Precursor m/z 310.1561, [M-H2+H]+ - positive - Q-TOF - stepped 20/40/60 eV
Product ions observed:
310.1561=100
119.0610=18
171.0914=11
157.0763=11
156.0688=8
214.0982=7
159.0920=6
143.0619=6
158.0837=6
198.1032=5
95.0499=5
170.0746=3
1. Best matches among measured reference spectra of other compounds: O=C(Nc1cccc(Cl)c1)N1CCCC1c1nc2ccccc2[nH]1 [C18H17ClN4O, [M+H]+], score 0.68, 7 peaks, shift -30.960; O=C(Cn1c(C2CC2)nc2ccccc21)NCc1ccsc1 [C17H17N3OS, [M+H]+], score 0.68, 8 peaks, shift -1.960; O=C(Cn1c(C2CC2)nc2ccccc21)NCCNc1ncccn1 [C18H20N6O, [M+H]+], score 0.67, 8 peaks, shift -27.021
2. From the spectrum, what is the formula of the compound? C18H21N3O2
3. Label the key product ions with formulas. 214.0982 C12H12N3O+, 171.0914 C11H11N2+, 157.0763 C10H9N2+, 156.0688 C10H8N2+, 119.0610 C7H7N2+
4. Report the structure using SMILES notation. CC(O)(C(=O)N1CC=C(c2ccnc3[nH]ccc23)CC1)C1CC1
